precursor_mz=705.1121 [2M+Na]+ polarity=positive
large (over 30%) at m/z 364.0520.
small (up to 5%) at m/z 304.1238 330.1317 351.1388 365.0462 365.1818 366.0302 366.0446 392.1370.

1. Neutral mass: 341.0616
2. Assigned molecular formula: C12H15N5O3S2
3. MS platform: Bruker timsTOF Pro 2
4. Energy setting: 20 eV
5. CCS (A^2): 253.6
